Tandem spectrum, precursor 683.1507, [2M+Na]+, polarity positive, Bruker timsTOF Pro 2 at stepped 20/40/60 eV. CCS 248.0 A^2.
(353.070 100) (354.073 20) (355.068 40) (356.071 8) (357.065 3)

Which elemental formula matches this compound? C14H19ClN2O3S.
